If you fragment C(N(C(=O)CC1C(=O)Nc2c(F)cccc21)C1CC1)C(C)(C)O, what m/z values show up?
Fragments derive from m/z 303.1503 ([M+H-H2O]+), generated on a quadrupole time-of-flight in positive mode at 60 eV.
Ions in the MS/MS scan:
**S (above 30% of base peak)** 146.041
**M (5-30%)** 109.045, 116.050, 126.034, 136.056, 150.035, 164.051
**W (below 5%)** 135.048
Ion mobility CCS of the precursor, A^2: 167.5
